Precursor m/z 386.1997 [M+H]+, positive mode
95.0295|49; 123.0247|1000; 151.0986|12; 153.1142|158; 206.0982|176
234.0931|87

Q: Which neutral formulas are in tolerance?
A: C20H24FN5O2 (+2.6 ppm), C14H26F3N5O4 (-3.3 ppm), C15H30F2N3O4P (-4.6 ppm), C16H30ClF2N3O3 (-5.1 ppm), C23H23N5O (+5.6 ppm); 58 CHNOPSFCl formulas within 10 ppm
Q: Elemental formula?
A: C20H24FN5O2
Q: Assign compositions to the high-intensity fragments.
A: 234.0931 C13H13FNO2+, 206.0982 C12H13FNO+, 123.0247 C7H4FO+
Q: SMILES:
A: O=C(c1ccc(F)cc1)N1CCCC(C(=O)N2CCC(c3nnc[nH]3)CC2)C1
Q: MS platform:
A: Bruker timsTOF Pro 2
Q: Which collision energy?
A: 40 eV
Q: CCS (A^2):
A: 188.9
